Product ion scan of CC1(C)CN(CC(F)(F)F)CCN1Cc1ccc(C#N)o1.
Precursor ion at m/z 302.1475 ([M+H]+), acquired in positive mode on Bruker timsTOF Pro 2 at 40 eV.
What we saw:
# ABUNDANT (30-100%)
106.029 [C6H4NO+]
# LESS ABUNDANT (5-30%)
78.034 [C5H4N+],126.053 [C4H7F3N+],149.071 [C8H9N2O+]
# LOW ABUNDANCE (0-5%)
110.022 [C3H3F3N+],112.100 [C6H12N2+],125.108 [C7H13N2+],138.053 [C5H7F3N+],154.084 [C6H11F3N+],180.100 [C8H13F3N+]
Collision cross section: 168.7
